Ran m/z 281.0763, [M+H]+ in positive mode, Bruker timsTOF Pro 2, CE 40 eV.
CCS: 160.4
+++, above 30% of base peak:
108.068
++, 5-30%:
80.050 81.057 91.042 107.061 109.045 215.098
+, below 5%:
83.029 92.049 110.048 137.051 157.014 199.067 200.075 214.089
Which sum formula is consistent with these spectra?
C13H13FN2O2S
Which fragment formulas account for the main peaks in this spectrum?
109.045 C7H6F+; 108.068 C6H8N2+; 80.050 C5H6N+
What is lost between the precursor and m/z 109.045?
C6H8N2O2S
Identify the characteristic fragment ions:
109.045 = fluorobenzyl
Detected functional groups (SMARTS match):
sulfonamide; benzene ring; pyridine; aryl fluoride
Any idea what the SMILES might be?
Cc1cc(S(=O)(=O)Nc2ncccc2C)ccc1F
